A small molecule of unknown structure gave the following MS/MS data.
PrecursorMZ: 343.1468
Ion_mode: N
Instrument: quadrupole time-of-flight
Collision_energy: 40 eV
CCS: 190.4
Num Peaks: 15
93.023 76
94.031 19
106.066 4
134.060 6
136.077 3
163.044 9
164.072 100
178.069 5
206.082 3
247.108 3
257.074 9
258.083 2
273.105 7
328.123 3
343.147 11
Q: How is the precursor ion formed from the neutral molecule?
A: [M-H]-
Q: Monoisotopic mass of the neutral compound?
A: 344.1536
Q: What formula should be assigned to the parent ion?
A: C19H20FN2O3-
Q: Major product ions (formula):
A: 273.105 C15H14FN2O2-; 257.074 C14H10FN2O2-; 164.072 C9H10NO2-; 163.044 C9H6FNO-; 134.060 C8H8NO-
Q: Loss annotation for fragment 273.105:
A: C4H6O
Q: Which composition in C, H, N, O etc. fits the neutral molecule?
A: C19H21FN2O3
Q: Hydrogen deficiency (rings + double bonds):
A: 10
Q: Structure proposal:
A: CC(C)(NC(=O)c1ccnc(OC2CCOC2)c1)c1cccc(F)c1
